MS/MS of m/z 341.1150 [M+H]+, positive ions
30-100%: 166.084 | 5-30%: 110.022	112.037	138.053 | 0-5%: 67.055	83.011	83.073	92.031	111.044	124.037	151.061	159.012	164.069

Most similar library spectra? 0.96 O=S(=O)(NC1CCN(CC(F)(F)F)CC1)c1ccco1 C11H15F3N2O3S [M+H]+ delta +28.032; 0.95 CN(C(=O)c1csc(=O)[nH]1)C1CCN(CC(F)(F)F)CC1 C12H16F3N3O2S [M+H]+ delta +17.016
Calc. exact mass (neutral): 340.1068
Formula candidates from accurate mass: C13H19F3N2O3S (+2.6 ppm), C15H26ClFOS2 (-6.0 ppm), C14H18FN4O3P (-6.9 ppm); 87 CHNOPSFCl formulas within 10 ppm
Proposed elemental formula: C13H19F3N2O3S
MS2 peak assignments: 166.084 C7H11F3N+; 138.053 C5H7F3N+; 110.022 C3H3F3N+
Name: 2,5-dimethyl-N-[1-(2,2,2-trifluoroethyl)piperidin-4-yl]furan-3-sulfonamide
Molecular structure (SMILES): Cc1oc(C)cc1S(=O)(=O)NC1CCN(CC(F)(F)F)CC1
Instrument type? Bruker timsTOF Pro 2
Which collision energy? 40 eV
Collision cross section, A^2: 170.5
